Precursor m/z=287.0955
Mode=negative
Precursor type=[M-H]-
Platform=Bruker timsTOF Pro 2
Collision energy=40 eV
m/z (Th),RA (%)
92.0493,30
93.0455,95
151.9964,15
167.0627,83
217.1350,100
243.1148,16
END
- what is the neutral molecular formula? C16H17ClN2O
- SMILES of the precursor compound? Clc1ccc(C(C(=O)Nc2ccncc2)C(C)C)cc1
